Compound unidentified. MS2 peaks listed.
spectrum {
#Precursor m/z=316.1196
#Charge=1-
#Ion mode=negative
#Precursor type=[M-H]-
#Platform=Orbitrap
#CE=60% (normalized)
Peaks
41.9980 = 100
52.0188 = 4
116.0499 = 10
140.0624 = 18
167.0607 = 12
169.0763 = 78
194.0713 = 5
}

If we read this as [M-H]-, the neutral should be 316.1196 + 1.0073 = 317.1269 Da.
My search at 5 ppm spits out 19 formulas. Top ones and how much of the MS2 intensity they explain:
C17H19NO5 +1.7 ppm, 58%
C10H16F5N5O -2.0 ppm, 90%
C15H21F2NO2S +2.4 ppm, 58%
C18H15N5O -2.5 ppm, 100%
Assigned: C18H15N5O; ppm error -2.5; rings + double bonds 14.
Sub-formulas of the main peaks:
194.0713 C12H8N3-, loss of C6H6N2O
169.0763 C11H9N2-, loss of C7H5N3O
167.0607 C11H7N2-, loss of C7H7N3O
41.9980 CNO-, loss of C17H14N4; cyanate
Everything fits N'-(3-pyridinylmethylene)-4,5-dihydro-1H-benzo[g]indazole-3-carbohydrazide, C18H15N5O, SMILES O=C(NN=Cc1cccnc1)c1[nH]nc2c1CCc1ccccc1-2.
